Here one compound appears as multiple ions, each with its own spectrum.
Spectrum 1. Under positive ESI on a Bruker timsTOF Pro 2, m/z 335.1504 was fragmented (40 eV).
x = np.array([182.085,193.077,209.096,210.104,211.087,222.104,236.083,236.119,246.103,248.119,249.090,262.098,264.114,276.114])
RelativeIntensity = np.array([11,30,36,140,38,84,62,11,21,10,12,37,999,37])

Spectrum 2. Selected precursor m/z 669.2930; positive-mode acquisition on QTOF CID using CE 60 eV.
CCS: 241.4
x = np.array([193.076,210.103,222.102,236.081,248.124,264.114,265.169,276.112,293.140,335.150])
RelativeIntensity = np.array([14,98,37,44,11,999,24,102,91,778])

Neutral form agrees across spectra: 334.1431 from 335.1504 as [M+H]+; 334.1429 from 669.2930 as [2M+H]+.
{"formula": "C19H18N4O2", "fragments": "from the [2M+H]+ precursor, 335.150 C19H19N4O2+, 293.140 C17H17N4O+, 276.112 C17H14N3O+, 264.114 C16H14N3O+, 210.103 C13H12N3+", "smiles": "CC(=O)N1CC(C(=O)Nc2cccc(-c3nc4ccccc4[nH]3)c2)C1", "name": "1-acetyl-N-[3-(1H-1,3-benzodiazol-2-yl)phenyl]azetidine-3-carboxamide"}
